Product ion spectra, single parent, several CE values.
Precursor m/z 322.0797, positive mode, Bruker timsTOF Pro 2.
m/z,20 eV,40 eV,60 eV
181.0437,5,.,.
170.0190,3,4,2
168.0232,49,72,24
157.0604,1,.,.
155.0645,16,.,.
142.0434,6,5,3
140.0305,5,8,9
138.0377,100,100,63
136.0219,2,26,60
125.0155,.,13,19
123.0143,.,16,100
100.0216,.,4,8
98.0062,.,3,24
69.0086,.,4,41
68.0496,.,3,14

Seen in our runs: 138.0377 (C7H8NS+) tops the low-energy scan, 123.0143 (C6H5NS+) tops the high-energy scan.
adduct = [M+H]+
formula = C13H15N5OS2
smiles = O=C(Nc1nnc(C2CC2)s1)NC(c1nccs1)C1CC1
